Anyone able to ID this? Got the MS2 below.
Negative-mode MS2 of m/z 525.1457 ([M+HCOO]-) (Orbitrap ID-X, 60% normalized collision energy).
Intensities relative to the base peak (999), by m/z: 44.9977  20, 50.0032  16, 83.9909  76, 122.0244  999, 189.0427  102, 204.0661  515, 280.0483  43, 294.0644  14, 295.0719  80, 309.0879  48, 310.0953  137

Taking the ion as [M+HCOO]-, the neutral mass is 525.1457 - 44.9982 = 480.1475 Da.
Searched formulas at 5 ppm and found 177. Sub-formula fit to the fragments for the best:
C17H24N10O3S2 +0.1 ppm, 100%
C24H21F5N2O3 +0.5 ppm, 100%
C30H22F2N2S +0.7 ppm, 100%
C21H26Cl2F4N4 +0.9 ppm, 100%
C24H24N4O5S +1.6 ppm, 100%
While C24H24N4O5S and C17H24N10O3S2 explain an equal share of the peaks, the assignment goes to C24H24N4O5S (+1.6 ppm, RDBE 15).
Observed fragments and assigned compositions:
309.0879 C17H13N2O4-, loss of C8H12N2O3S
83.9909 C3H2NS-, loss of C22H23N3O7
Pieces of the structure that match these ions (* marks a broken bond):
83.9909 *c1nccs1
Compound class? Organic oxygen compounds > Organooxygen compounds > Ethers
The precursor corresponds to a C24H24N4O5S species with structure COc1cc(Oc2ccnc3cc(OC)c(OC)cc23)ccc1NC(=O)NC(C)c1nccs1.
